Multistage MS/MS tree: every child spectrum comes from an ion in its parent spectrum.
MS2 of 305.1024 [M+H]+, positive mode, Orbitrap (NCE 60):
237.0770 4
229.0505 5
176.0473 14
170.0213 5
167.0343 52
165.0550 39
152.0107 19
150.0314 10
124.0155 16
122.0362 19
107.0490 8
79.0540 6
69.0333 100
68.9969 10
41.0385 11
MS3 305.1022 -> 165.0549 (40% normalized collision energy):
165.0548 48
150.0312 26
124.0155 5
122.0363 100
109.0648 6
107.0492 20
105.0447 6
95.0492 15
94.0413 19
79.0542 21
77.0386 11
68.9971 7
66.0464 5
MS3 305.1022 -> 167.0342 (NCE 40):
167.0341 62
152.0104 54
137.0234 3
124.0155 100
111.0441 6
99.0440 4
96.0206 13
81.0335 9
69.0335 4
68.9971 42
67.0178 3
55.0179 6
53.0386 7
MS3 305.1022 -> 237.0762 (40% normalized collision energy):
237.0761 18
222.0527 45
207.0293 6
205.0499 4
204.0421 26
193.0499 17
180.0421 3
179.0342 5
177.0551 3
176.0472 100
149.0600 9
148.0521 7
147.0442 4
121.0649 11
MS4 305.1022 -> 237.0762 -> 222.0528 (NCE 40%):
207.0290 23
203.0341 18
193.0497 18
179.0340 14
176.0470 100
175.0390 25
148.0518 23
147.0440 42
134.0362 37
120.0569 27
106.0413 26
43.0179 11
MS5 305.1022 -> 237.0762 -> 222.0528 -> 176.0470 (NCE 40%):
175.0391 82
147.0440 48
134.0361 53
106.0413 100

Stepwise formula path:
C16H17O6+ -(C7H8O3)-> C9H9O3+
C16H17O6+ -(C8H10O2)-> C8H7O4+
C16H17O6+ -(C4H4O)-> C12H13O5+ -(CH3)-> C11H10O5+ -(CH2O2)-> C10H8O3+
{"formula": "C16H16O6", "class": "Organoheterocyclic compounds > Benzofurans", "smiles": "COC1=CC(=O)CC(C)C12Oc1cc(OC)cc(O)c1C2=O"}
